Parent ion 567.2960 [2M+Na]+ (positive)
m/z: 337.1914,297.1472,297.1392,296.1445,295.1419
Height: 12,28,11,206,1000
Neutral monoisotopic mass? 272.1525. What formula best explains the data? C16H20N2O2. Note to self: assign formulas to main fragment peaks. 295.1419 C16H20N2NaO2+. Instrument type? Bruker timsTOF Pro 2. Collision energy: 20/40/60 eV combined. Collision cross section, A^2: 236.5.
